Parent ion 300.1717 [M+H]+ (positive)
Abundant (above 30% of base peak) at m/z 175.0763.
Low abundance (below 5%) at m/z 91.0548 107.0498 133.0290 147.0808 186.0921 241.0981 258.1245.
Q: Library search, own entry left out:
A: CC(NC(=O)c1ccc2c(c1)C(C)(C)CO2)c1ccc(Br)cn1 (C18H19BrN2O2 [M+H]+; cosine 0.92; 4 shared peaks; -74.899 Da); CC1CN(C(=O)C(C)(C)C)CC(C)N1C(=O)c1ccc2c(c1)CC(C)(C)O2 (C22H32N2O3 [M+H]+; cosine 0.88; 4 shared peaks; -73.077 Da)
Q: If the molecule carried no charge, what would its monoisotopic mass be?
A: 299.1634
Q: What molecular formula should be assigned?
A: C17H21N3O2
Q: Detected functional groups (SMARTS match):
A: amide; benzene ring; pyrazole
Q: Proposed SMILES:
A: CC(C)n1cc(NC(=O)c2ccc3c(c2)CC(C)(C)O3)cn1
Q: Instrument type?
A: Bruker timsTOF Pro 2
Q: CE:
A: 40 eV
Q: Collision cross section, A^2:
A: 184.7
